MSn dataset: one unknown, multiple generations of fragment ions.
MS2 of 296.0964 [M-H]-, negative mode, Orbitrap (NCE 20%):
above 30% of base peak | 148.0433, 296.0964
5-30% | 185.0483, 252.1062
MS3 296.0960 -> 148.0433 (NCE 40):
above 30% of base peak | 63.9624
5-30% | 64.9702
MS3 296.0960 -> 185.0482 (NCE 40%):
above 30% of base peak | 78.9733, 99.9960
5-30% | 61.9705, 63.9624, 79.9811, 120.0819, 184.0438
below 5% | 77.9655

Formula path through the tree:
C14H18NO4S- -(C9H8O2)-> C5H10NO2S-
Determine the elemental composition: C14H19NO4S. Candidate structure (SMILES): C=CCC(C)NS(=O)(=O)c1cc(C(=O)O)cc(C)c1C.
